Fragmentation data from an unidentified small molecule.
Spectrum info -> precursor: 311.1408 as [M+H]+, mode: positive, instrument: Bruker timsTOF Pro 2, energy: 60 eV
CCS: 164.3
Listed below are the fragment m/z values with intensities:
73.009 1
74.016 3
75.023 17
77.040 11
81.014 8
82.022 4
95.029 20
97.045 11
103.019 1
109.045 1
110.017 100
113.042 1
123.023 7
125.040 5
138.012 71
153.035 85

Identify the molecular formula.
C15H19FN2O4
Structural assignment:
COc1cccc(F)c1C(=O)N1CCCC(O)(CC(N)=O)C1
